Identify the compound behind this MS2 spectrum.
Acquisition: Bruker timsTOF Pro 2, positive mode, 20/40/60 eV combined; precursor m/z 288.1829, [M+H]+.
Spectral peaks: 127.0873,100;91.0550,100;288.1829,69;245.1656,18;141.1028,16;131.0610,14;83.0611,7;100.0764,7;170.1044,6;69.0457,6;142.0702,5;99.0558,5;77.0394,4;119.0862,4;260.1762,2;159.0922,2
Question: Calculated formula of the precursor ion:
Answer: C15H22N5O+
Question: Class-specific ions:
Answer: 91.0550 = benzyl/tropylium, 77.0394 = phenyl
Question: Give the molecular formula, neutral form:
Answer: C15H21N5O
Question: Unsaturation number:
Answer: 8
Question: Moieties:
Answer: benzene ring
Question: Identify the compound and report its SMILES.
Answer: c1ccccc1CCCn1nnnc1N1CCCOCC1
